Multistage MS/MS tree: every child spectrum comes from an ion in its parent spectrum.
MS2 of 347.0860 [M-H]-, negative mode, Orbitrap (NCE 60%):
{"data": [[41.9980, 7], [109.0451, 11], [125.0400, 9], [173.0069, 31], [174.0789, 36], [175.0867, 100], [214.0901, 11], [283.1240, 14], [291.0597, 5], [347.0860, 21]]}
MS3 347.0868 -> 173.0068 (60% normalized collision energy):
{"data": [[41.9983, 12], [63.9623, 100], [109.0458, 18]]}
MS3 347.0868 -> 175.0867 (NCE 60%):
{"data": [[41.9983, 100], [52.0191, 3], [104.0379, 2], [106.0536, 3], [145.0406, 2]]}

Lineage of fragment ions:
C17H16FN2O3S- -(C7H5FO2S)-> C10H11N2O-
1. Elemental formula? C17H17FN2O3S
2. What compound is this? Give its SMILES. Cc1cc(S(=O)(=O)Nc2ccc(N3CCCC3=O)cc2)ccc1F
